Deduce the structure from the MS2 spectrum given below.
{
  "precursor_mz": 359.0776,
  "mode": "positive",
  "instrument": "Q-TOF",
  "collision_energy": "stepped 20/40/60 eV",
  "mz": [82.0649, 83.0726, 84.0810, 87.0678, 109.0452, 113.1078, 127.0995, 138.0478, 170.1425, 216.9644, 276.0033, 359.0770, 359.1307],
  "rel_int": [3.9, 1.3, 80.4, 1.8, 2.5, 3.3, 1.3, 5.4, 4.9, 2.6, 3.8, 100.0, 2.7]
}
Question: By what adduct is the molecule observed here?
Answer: [M+H]+
Question: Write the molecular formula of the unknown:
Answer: C15H20BrFN2O2
Question: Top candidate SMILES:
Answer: CC(Oc1ccc(F)cc1Br)C(=O)N(C)C1CCNCC1
